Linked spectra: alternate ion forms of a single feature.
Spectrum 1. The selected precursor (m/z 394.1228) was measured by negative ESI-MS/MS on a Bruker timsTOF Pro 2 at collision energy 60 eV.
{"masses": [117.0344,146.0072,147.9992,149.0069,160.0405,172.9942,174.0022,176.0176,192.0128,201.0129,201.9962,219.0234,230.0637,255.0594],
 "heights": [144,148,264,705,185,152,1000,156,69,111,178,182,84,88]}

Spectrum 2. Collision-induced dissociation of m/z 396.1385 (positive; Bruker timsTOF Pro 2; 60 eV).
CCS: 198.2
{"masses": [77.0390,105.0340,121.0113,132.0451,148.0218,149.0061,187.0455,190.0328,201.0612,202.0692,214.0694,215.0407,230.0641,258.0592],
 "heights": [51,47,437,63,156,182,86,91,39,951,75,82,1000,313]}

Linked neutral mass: 395.1301 from 394.1228 as [M-H]-; 395.1312 from 396.1385 as [M+H]+
1. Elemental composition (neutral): C21H21N3O3S
2. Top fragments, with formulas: from the [M-H]- precursor, 219.0234 C10H7N2O2S-; 201.9962 C10H4NO2S-; 176.0176 C9H6NOS-; 174.0022 C9H4NOS-; 172.9942 C9H3NOS-
3. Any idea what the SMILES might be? CCC(C)(NC(=O)c1ccccc1)c1nc(-c2ccc(O)c(C(N)=O)c2)cs1
